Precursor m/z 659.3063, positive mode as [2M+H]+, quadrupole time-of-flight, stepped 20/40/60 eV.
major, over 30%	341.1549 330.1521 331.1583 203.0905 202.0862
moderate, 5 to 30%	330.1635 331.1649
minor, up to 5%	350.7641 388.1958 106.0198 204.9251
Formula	C16H19N5O3
Precursor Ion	C32H39N10O6+
Fragments	202.0862 C12H12NO2+
Smiles	COCCn1cc(C(=O)Nc2nc(COC)n[nH]2)c2ccccc21
